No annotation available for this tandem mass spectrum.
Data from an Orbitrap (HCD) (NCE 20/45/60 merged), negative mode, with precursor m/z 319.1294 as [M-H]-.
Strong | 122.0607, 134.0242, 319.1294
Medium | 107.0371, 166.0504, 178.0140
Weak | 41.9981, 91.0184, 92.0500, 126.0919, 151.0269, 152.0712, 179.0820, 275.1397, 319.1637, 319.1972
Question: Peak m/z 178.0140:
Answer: C8H4NO4-
Question: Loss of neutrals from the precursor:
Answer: CO2 (carbon dioxide) to 275.1397
Question: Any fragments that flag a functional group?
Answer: 41.9981 = cyanate
Question: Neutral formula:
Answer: C16H20N2O5
Question: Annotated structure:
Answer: COc1cc(NC(=O)CN2CCCCCC2=O)ccc1C(=O)O
